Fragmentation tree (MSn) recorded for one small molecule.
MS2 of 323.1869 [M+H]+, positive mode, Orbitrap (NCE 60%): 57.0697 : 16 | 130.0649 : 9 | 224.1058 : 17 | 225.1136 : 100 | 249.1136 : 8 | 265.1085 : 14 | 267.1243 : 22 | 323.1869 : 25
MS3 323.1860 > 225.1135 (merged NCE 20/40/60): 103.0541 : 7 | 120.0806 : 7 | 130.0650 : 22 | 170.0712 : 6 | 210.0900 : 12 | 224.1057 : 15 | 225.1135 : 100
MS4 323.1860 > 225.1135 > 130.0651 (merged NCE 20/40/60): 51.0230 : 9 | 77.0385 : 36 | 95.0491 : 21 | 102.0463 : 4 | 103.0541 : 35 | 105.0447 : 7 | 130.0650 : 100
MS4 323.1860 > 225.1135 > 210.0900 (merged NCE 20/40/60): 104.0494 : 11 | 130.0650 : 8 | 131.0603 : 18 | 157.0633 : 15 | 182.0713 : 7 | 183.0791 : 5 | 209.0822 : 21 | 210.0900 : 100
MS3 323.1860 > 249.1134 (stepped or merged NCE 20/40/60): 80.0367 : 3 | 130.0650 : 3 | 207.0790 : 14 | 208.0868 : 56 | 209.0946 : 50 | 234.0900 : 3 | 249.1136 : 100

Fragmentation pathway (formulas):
C19H23N4O+ -(C6H10O)-> C13H13N4+ -(CH3)-> C12H10N4+
C19H23N4O+ -(C4H10O)-> C15H13N4+
FORMULA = C19H22N4O
SMILES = Cc1c(-c2cccc(NC(=O)CC(C)(C)C)c2)nc2ncccn12
